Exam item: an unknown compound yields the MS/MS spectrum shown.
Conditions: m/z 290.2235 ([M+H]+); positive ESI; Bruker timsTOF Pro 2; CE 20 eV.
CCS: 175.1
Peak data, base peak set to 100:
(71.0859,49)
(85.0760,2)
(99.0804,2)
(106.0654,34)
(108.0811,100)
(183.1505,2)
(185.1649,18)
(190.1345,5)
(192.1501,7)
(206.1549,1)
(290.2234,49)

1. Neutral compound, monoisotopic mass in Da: 289.2154
2. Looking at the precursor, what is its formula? C17H28N3O+
3. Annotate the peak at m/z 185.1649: C10H21N2O+
4. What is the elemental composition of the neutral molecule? C17H27N3O
5. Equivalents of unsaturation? 6
6. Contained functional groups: amide; tertiary amine; pyridine; piperazine
7. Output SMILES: CCC(C)(C)C(=O)N1CCN(C(C)c2cccnc2)CC1
